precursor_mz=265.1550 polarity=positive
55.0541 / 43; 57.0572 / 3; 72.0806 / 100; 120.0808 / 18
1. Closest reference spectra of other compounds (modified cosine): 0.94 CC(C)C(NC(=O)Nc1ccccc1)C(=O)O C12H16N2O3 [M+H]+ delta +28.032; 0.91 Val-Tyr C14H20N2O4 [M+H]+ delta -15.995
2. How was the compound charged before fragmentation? [M+H]+
3. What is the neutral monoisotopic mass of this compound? 264.1474
4. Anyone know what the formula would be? C14H20N2O3
5. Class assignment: Carboxylic acids and derivatives / Amino acids, peptides, and analogues
6. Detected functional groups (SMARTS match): carboxylic acid; amide; primary amine; benzene ring
7. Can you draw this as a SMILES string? CC(C)C(N)C(=O)NC(Cc1ccccc1)C(=O)O
8. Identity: H-val-phe-oh
9. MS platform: Orbitrap ID-X
10. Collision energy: NCE 60%
